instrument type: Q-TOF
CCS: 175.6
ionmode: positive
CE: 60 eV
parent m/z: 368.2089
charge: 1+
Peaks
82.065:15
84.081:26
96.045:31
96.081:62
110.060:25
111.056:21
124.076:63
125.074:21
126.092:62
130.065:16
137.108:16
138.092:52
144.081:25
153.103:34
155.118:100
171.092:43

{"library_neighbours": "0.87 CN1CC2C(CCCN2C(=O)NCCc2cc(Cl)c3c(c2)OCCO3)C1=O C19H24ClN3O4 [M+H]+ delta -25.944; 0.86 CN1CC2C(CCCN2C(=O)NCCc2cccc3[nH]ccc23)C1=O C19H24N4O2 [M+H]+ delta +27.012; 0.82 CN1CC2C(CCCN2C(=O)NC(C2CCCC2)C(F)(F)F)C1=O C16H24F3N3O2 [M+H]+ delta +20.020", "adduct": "[M+H]+", "neutral_mass": "367.2008", "candidate_formulas": "C17H34FNO2S2 (+0.3 ppm), C20H25N5O2 (+2.2 ppm), C12H30ClN9S (-4.7 ppm), C17H29N5O2S (-7.0 ppm); 34 CHNOPSFCl formulas within 10 ppm", "formula": "C20H25N5O2", "fragments": "171.092 C11H11N2+; 155.118 C8H15N2O+; 153.103 C8H13N2O+; 138.092 C8H12NO+; 126.092 C7H12NO+; 124.076 C7H10NO+; 96.081 C6H10N+; 96.045 C5H6NO+", "groups": "lactam, urea, benzene ring, piperidine, pyrazole", "smiles": "CN1CC2C(CCCN2C(=O)NCCc2ccc(-n3cccn3)cc2)C1=O"}
